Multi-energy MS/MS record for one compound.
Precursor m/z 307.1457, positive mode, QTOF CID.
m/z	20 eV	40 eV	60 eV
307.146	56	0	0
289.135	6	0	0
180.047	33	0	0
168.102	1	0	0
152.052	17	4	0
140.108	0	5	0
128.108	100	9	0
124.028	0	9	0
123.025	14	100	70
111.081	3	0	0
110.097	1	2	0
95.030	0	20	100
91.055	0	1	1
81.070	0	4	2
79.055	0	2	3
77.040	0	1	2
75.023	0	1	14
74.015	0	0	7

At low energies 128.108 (C7H14NO+) dominates the spectrum; 95.030 (C6H4F+) does so at high energies.
adduct	[M+H]+
fragments	180.047 C9H7FNO2+, 152.052 C8H7FNO+, 128.108 C7H14NO+, 123.025 C7H4FO+, 95.030 C6H4F+, 75.023 C6H3+
formula	C16H19FN2O3
smiles	O=C(NCC(=O)N1CC2(CCOCC2)C1)c1cccc(F)c1
